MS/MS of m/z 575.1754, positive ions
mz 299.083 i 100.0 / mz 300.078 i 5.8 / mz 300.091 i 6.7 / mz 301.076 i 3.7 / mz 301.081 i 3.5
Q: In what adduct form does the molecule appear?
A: [2M+Na]+
Q: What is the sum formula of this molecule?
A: C14H16N2O2S
Q: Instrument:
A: Bruker timsTOF Pro 2
Q: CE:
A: 20 eV
Q: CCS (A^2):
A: 228.6
